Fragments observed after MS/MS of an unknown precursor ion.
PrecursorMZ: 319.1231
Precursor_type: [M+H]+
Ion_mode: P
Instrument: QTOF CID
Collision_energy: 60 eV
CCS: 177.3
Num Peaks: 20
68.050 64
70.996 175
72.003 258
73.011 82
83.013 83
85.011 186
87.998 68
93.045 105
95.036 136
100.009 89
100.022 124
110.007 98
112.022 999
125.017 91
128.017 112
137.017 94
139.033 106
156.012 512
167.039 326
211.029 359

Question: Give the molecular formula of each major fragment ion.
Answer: 167.039 C6H7N4S+; 128.017 C5H6NOS+; 110.007 C5H4NS+; 100.022 C4H6NS+
Question: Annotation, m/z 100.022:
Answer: C4H6NS+
Question: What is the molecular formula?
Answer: C15H18N4O2S
Question: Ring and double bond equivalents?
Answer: 9
Question: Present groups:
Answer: ester; thiazole; alkyne
Question: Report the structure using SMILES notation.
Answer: C#CCC(OC(=O)c1sc(-c2nnc[nH]2)nc1C)C(C)(C)C
